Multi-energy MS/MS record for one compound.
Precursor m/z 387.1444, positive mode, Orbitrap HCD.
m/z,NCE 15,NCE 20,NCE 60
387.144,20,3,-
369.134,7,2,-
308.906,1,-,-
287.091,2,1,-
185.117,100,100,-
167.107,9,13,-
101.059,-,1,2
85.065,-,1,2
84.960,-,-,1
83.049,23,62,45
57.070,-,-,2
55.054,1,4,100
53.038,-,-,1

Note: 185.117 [C10H17O3+] is the top peak at low CE, replaced by 55.054 [C4H7+] once the energy is high.
- Which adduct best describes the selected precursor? [M+H]+
- Which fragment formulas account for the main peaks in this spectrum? 185.117 C10H17O3+; 167.107 C10H15O2+; 83.049 C5H7O+; 55.054 C4H7+
- Candidate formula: C21H22O7
- What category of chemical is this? Coumarins and derivatives / Furanocoumarins
- What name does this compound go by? Ostruthol
- Structure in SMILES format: C(C)(=CC)C(=O)OC(COc1c2ccoc2cc2oc(=O)ccc12)C(C)(C)O
